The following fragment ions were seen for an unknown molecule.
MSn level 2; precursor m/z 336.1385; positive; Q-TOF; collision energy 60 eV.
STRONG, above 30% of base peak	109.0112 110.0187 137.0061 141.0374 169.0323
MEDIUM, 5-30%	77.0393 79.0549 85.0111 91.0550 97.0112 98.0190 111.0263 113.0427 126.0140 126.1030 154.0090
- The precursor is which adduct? [M+H]+
- Proposed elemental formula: C16H21N3O3S
- Assigned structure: COC(=O)c1cc(CN2CCC(c3noc(C)n3)CC2)c(C)s1
